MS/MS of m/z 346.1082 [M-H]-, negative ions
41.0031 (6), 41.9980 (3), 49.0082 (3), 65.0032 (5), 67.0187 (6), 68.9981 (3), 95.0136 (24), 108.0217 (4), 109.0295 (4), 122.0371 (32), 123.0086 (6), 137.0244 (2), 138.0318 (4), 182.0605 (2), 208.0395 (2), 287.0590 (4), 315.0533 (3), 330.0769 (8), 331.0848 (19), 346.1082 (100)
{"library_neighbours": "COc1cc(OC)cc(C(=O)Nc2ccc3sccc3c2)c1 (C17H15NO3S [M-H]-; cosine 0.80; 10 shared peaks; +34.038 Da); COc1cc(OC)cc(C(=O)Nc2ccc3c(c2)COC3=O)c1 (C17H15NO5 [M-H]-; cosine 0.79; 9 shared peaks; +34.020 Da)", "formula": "C21H17NO4", "fragments": "331.0848 C20H13NO4-; 330.0769 C20H12NO4-; 287.0590 C18H9NO3-; 122.0371 C7H6O2-; 41.9980 CNO-", "diagnostic_ions": "41.9980 = cyanate", "name": "N-dibenzofuran-3-yl-3,5-dimethoxybenzamide", "smiles": "c1c(NC(=O)c2cc(OC)cc(OC)c2)ccc2c1oc1ccccc12", "instrument": "Orbitrap ID-X, MSn scans merged into one pseudo-MS2", "collision_energy": "stepped or merged NCE 20/40/45/60"}
